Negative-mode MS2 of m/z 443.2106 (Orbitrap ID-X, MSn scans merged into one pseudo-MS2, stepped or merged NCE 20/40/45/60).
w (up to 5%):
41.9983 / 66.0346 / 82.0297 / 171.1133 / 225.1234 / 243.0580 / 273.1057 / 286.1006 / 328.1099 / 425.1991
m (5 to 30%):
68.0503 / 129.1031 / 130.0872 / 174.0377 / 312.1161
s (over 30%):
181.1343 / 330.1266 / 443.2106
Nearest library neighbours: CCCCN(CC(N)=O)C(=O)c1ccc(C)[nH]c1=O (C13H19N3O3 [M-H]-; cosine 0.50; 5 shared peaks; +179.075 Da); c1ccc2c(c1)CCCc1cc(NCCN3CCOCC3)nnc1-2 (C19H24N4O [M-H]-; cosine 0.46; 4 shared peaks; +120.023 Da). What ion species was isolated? [M-H]-. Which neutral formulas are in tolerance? C20H30F2N4O5 (-1.2 ppm), C26H28F4N2 (-2.2 ppm), C17H30FN8O3P (+3.7 ppm), C23H32N4O3S (-3.7 ppm); 69 CHNOPSFCl formulas within 5 ppm. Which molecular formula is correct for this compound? C23H32N4O3S. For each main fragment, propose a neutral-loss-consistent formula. 330.1266 C17H20N3O2S-; 181.1343 C10H17N2O-; 174.0377 C10H8NS-; 130.0872 C6H12NO2-; 68.0503 C4H6N-. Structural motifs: amide, alcohol, primary amine, benzene ring, pyrrolidine, thiazole. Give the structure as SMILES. Cc1ncsc1-c1ccc(C(C)NC(=O)C2CC(O)CN2C(=O)C(N)C(C)(C)C)cc1. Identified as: E3 ligase Ligand 1A.
